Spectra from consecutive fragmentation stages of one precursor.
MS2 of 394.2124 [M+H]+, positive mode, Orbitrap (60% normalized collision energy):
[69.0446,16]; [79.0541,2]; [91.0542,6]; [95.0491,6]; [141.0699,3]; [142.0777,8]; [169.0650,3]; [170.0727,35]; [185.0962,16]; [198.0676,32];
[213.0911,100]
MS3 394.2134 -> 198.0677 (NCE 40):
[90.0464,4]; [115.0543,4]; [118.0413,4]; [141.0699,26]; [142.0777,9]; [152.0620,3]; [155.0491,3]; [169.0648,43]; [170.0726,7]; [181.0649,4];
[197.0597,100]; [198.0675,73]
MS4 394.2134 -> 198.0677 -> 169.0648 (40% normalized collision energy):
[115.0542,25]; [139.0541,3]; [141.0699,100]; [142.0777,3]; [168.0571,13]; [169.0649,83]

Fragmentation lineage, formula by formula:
C23H28N3O3+ -(C10H18N3O)-> C13H10O2+ -(CHO)-> C12H9O+
{"formula": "C23H27N3O3", "smiles": "COc1ccccc1Oc1ccc(CNC2CC(Cn3ccnc3)CC2O)cc1"}
